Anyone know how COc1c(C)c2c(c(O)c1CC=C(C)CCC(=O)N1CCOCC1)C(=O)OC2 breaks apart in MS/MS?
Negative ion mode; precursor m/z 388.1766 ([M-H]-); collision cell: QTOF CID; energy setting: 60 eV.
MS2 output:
big peaks (30-100%): m/z 187.077 / 191.035 / 201.092 / 203.035 / 245.082
mid-size peaks (5-30%): m/z 159.045 / 173.097 / 186.070
Ion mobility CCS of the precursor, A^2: 191.9
